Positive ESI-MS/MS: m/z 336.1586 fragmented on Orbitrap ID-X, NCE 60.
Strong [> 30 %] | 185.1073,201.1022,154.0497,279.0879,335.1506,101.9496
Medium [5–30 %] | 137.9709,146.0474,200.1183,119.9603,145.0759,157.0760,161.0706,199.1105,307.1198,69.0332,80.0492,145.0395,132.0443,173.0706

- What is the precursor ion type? [M]+
- What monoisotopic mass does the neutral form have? 336.1586
- Formulas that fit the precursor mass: C16H29FO2S2 (-0.5 ppm), C19H20N4O2 (+1.6 ppm), C15H25FO7 (+2.1 ppm); 23 CHNOPSFCl formulas within 5 ppm
- Based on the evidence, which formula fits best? C19H20N4O2
- Fragmentation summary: 335.1506 C19H19N4O2+; 279.0879 C15H11N4O2+; 146.0474 C8H6N2O+
- What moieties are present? aniline nitrogen; benzene ring; piperidine
- Output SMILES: c1cc(N2CCCCC2)ccc1-c1noc(-c2cc(C3CC3)on2)n1
